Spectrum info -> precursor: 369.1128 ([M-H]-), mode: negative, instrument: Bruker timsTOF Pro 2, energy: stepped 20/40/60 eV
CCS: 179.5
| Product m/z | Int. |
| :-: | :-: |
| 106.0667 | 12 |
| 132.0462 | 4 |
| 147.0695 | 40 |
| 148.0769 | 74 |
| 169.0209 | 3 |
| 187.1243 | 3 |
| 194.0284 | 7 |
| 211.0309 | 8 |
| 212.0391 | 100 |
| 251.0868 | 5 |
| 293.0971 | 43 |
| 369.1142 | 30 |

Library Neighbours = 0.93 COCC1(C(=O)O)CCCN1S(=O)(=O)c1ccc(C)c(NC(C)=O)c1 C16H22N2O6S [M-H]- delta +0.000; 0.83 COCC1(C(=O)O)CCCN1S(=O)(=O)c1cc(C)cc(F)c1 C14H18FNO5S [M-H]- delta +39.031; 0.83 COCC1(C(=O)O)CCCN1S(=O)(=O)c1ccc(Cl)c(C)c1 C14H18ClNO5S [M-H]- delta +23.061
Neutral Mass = 370.1199
Formula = C16H22N2O6S
Fragments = 293.0971 C14H17N2O3S-, 251.0868 C12H15N2O2S-, 212.0391 C9H10NO3S-, 194.0284 C9H8NO2S-, 148.0769 C9H10NO-, 147.0695 C9H9NO-, 132.0462 C8H6NO-, 106.0667 C7H8N-
Smiles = COCC1(C(=O)O)CCCN1S(=O)(=O)c1cc(NC(C)=O)ccc1C
